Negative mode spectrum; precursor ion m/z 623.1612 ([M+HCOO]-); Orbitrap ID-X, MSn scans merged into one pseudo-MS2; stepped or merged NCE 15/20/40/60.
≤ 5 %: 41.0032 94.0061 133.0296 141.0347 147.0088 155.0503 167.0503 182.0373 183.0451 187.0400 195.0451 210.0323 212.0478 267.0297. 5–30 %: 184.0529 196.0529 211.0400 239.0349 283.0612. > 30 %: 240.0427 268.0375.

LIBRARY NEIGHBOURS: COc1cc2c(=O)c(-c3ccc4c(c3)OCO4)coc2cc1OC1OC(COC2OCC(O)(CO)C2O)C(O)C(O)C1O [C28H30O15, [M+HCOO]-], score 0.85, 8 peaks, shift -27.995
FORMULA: C27H30O14
SMILES: COc1cc2c(=O)c(-c3ccc(O)cc3)coc2cc1OC1OC(COC2OCC(O)C(O)C2O)C(O)C(O)C1O
NAME: 6''-O-xylosyl-glycitin
